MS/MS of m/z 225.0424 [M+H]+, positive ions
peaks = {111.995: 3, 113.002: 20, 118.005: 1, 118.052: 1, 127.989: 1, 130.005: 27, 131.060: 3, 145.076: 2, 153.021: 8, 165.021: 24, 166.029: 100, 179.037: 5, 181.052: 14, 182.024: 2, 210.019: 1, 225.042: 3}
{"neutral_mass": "224.0353", "formula": "C10H9ClN2O2", "neutral_losses": "CO2 (carbon dioxide) to 181.052", "groups": "carboxylic acid; pyridine; imidazole; aryl chloride", "smiles": "Clc1ccc2nc(CC)c(C(=O)O)n2c1", "instrument": "Orbitrap ID-X", "collision_energy": "NCE 60"}
